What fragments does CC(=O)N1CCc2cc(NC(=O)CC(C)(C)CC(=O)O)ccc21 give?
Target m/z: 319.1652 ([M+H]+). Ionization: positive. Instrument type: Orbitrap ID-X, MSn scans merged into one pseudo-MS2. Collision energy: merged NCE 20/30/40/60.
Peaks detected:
301.155  1000 C17H21N2O3+;
177.102  804 C10H13N2O+;
133.076  634 C8H9N2+;
273.160  534 C16H21N2O2+;
135.092  456 C8H11N2+;
83.049  224 C5H7O+;
175.087  186 C10H11N2O+;
259.144  129 C15H19N2O2+;
134.084  117 C8H10N2+;
118.065  105 C8H8N+;
203.082  89 C11H11N2O2+;
319.165  88 C17H23N2O4+;
107.060  62;
55.054  60 C4H7+;
43.018  54 C2H3O+;
119.073  50 C8H9N+
